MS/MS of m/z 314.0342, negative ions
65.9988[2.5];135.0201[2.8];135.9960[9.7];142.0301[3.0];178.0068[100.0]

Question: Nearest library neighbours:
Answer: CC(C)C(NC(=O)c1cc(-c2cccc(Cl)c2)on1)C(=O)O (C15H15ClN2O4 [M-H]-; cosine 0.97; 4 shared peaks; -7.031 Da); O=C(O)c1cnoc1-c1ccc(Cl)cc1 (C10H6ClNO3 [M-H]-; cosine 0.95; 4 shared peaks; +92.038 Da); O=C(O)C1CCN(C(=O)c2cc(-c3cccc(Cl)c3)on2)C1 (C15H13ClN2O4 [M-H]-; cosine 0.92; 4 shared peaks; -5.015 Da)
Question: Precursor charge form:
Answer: [M-H]-
Question: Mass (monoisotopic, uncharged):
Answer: 315.0411
Question: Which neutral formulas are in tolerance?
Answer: C8H16Cl2N5O2P (-1.2 ppm), C15H10ClN3O3 (+1.3 ppm), C11H14ClF3NO2P (+3.8 ppm), C9H10F4N3O3P (+6.0 ppm), C6H13ClF3N3O6 (-9.6 ppm); 72 CHNOPSFCl formulas within 10 ppm
Question: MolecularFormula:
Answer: C15H10ClN3O3
Question: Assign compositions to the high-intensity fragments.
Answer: 178.0068 C9H5ClNO-, 142.0301 C9H4NO-
Question: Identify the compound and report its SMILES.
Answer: O=C(Nc1cnccc1O)c1cc(-c2cccc(Cl)c2)on1
Question: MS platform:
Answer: Bruker timsTOF Pro 2
Question: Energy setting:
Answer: stepped 20/40/60 eV
Question: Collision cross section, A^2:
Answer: 245.6
